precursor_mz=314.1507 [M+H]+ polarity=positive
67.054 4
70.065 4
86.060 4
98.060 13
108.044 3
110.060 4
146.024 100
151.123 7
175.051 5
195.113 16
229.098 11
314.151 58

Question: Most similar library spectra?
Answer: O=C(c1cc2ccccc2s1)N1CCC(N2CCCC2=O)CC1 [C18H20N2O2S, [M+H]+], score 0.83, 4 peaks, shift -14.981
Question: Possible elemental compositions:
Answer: C10H19N9OS (+0.3 ppm), C8H21FN7O3P (+2.1 ppm), C17H19N3O3 (+2.5 ppm); 16 CHNOPSFCl formulas within 5 ppm
Question: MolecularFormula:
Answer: C17H19N3O3
Question: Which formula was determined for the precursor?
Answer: C17H20N3O3+
Question: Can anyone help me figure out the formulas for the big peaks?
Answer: 195.113 C10H15N2O2+; 146.024 C8H4NO2+; 98.060 C5H8NO+
Question: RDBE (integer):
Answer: 10
Question: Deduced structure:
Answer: O=C(c1cc2ncccc2o1)N1CCCC(N2CCCC2=O)C1
Question: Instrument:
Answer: Orbitrap ID-X
Question: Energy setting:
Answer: NCE 20/30/45/60 merged
